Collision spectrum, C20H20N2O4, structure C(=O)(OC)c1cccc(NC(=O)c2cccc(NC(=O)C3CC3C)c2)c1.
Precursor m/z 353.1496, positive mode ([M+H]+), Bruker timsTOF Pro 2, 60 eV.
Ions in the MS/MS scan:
peaks = [
    (77.039, 62),
    (83.050, 999),
    (90.034, 98),
    (92.050, 345),
    (118.030, 109),
    (120.045, 219),
    (129.069, 118),
    (130.067, 80),
    (131.073, 146),
    (132.045, 102),
    (132.081, 74),
    (146.024, 222),
    (146.060, 58),
    (156.081, 59),
    (159.068, 74),
    (166.066, 88),
    (174.092, 158),
    (192.067, 47),
    (193.076, 98),
    (202.086, 605)
]
CCS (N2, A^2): 194.4
